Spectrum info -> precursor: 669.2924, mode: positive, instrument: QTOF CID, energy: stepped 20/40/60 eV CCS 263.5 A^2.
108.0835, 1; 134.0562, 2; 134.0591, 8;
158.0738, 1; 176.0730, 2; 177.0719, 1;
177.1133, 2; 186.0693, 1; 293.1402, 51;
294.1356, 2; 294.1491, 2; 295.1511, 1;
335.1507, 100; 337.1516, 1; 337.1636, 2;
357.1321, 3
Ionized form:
[2M+H]+
Predicted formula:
C19H18N4O2
Formula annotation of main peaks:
335.1507 C19H19N4O2+; 293.1402 C17H17N4O+; 134.0591 C8H8NO+
Annotated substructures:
amide, benzene ring, pyrazole
Proposed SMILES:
c1cc(NC(=O)c2ccc(N(C)C(C)=O)cc2)ccc1-c1cc[nH]n1
